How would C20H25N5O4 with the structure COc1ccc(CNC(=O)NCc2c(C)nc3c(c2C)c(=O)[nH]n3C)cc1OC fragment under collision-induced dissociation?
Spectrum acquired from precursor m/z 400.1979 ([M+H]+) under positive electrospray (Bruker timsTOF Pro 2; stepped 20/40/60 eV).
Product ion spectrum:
msms = [(150.1033, 4, "C8H12N3+"), (151.0762, 12, "C9H11O2+"), (163.0747, 5), (175.0748, 28), (178.0986, 27, "C9H12N3O+"), (190.0984, 100, "C10H12N3O+"), (233.1040, 19, "C11H13N4O2+"), (400.1985, 80, "C20H26N5O4+")]
CCS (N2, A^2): 181.6
